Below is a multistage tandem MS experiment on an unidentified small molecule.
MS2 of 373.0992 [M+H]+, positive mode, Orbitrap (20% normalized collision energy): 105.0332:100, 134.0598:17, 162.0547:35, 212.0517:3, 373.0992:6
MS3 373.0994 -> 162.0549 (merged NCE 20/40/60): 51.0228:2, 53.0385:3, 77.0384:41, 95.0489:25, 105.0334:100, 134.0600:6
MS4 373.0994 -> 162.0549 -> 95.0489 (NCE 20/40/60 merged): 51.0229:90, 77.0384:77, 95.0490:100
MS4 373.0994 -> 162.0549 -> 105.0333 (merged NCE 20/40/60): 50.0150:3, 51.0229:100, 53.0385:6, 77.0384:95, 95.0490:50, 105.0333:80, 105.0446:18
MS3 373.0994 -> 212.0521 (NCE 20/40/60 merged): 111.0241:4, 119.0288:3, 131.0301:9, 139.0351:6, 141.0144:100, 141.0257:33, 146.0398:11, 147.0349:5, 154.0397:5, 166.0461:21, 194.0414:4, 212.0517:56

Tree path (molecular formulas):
C19H15F2N2O4+ -(C10H7F2NO2)-> C9H8NO2+ -(C2H3NO)-> C7H5O+
C19H15F2N2O4+ -(C9H7NO2)-> C10H8F2NO2+
Question: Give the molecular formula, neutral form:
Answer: C19H14F2N2O4
Question: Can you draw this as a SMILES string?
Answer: o1nc(COC(=O)CNC(=O)c2ccccc2)cc1-c1ccc(F)cc1F
